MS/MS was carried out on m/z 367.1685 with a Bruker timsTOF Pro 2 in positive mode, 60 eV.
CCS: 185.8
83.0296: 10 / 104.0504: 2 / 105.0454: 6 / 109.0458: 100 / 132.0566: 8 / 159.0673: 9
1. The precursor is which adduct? [M+H]+
2. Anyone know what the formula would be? C19H19FN6O
3. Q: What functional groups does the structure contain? urea; benzene ring; pyridine; aryl fluoride
4. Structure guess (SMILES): c1(F)ccc(CN(C(=O)NCc2cccnc2-n2cncn2)C2CC2)cc1
